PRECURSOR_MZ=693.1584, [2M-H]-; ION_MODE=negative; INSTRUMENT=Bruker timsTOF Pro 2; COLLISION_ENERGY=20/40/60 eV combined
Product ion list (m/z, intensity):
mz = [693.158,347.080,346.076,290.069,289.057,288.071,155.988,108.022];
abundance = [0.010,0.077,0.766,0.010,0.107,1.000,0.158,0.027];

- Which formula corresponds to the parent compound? C17H17NO5S
- Give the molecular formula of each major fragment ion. 346.076 C17H16NO5S-; 288.071 C15H14NO3S-; 155.988 C6H4O3S-
- In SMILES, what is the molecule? Cc1cccc2c1CCN2S(=O)(=O)c1ccc(OCC(=O)O)cc1
